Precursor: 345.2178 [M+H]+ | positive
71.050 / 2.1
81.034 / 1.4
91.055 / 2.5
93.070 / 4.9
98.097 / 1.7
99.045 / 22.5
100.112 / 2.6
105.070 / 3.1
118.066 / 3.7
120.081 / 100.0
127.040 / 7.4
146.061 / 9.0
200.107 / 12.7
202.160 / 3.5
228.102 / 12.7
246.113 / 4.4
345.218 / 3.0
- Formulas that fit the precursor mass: C15H31F3N2OS (-1.1 ppm), C20H28N2O3 (+1.5 ppm), C16H32F3O2P (+3.8 ppm), C20H31ClF2 (+6.6 ppm); 27 CHNOPSFCl formulas within 10 ppm
- So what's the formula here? C20H28N2O3
- Assigned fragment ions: 200.107 C13H14NO+, 120.081 C8H10N+, 99.045 C5H7O2+
- Write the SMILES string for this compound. C(=O)(NCc1ccccc1CN1CCCCC1C)C1CC(C(=O)O)C1
- Instrument: Bruker timsTOF Pro 2
- Energy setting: 40 eV
- Collision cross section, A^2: 182.1
